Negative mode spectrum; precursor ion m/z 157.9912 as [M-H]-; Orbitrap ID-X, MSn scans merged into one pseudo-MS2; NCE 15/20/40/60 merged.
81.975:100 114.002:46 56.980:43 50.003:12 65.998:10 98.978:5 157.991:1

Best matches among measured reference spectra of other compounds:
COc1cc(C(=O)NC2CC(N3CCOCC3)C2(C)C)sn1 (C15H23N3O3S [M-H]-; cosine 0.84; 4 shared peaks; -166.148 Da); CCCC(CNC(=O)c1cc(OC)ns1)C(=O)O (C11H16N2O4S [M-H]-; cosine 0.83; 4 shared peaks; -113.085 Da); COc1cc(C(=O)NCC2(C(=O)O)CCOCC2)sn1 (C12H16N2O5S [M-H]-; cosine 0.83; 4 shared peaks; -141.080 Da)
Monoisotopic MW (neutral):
158.9990
Formulas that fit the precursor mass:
C3H7F2NS2 (-2.0 ppm), C5H5NO3S (-3.4 ppm)
From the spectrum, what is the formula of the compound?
C5H5NO3S
Interpreted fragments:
114.002 C4H4NOS-; 98.978 C3HNOS-; 81.975 C3NS-
What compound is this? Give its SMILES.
COc1cc(C(=O)O)sn1
